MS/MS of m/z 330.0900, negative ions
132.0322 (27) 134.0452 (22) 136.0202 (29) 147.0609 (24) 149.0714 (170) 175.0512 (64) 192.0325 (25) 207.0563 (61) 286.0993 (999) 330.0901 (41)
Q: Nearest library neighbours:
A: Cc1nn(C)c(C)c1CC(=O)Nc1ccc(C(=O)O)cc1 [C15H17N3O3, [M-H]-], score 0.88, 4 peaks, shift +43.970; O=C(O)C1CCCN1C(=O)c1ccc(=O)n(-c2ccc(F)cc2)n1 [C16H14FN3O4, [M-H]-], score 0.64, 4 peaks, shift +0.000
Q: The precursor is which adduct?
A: [M-H]-
Q: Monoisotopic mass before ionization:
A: 331.0968
Q: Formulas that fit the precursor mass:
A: C16H14FN3O4 (+1.3 ppm), C11H18ClN7OS (-2.8 ppm), C13H18ClF4NO2 (+3.2 ppm); 68 CHNOPSFCl formulas within 10 ppm
Q: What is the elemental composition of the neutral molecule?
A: C16H14FN3O4
Q: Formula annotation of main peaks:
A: 286.0993 C15H13FN3O2-; 175.0512 C9H7N2O2-; 149.0714 C8H9N2O-
Q: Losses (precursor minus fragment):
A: CO2 (carbon dioxide) to 286.0993
Q: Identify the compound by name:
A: 5-({[(3-fluorophenyl)carbamoyl]methyl}(methyl)carbamoyl)pyridine-2-carboxylic acid
Q: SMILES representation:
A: CN(CC(=O)Nc1cccc(F)c1)C(=O)c1ccc(C(=O)O)nc1
Q: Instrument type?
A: Bruker timsTOF Pro 2
Q: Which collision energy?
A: 20 eV
Q: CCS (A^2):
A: 181.9
